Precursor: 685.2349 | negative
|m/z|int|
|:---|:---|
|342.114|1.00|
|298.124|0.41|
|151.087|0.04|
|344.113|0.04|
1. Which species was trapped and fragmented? [2M-H]-
2. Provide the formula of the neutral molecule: C14H21N3O5S
3. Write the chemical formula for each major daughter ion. 151.087 C8H11N2O-
4. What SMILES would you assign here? O=C(O)C1CCCN(S(=O)(=O)c2cnn(C3CCOCC3)c2)C1
5. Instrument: Bruker timsTOF Pro 2
6. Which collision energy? 20/40/60 eV combined
7. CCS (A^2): 245.4
